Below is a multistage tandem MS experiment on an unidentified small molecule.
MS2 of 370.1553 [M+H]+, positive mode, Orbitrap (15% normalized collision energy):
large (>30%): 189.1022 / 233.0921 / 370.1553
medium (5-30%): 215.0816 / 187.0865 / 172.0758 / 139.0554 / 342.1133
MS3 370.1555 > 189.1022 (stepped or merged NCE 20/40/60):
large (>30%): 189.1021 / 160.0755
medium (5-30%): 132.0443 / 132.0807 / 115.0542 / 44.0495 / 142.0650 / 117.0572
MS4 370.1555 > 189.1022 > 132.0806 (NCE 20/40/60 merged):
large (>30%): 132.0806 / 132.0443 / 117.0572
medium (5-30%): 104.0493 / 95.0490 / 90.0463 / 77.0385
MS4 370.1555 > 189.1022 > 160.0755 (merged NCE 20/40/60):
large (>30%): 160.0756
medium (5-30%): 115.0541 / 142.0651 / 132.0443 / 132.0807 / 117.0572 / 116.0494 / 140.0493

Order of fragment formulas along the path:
C20H21FN3O3+ -(C9H8FNO2)-> C11H13N2O+ -(C2H3NO)-> C9H10N+
C20H21FN3O3+ -(C9H8FNO2)-> C11H13N2O+ -(CH3N)-> C10H10NO+
formula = C20H20FN3O3
smiles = COc1cc(F)cc(CNC(=O)N2CCC3(C2)C(=O)Nc2ccccc23)c1
